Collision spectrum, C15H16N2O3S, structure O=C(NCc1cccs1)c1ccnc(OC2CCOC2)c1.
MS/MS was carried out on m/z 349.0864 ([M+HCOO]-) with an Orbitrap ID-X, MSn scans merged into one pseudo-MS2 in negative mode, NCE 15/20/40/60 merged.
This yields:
[
    41.998,6
    44.998,12
    82.996,20
    93.022,37
    94.030,40
    110.007,3
    138.002,4
    303.081,100
]
